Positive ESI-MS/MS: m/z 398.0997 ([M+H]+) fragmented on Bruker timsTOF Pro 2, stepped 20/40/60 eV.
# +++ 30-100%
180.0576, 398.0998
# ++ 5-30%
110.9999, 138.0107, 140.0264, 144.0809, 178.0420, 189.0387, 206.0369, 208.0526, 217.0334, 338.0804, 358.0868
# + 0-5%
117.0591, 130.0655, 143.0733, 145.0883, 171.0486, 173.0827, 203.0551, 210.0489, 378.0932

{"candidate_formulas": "C13H21Cl2N5O5 (+1.1 ppm), C17H15ClF3N5O (+1.8 ppm), C14H16ClN7O5 (+5.7 ppm), C11H22ClF2N3O6S (+9.7 ppm); 182 CHNOPSFCl formulas within 10 ppm", "formula": "C17H15ClF3N5O", "precursor_ion": "C17H16ClF3N5O+", "fragments": "358.0868 C17H14ClFN5O+; 180.0576 C10H11ClN+; 140.0264 C7H7ClN+; 138.0107 C7H5ClN+; 110.9999 C6H4Cl+", "groups": "aniline nitrogen, benzene ring, pyrrolidine, pyrazole, trifluoromethyl, aryl chloride", "smiles": "Cn1cc(-c2noc(C3CCN(c4ccccc4Cl)C3)n2)c(C(F)(F)F)n1"}
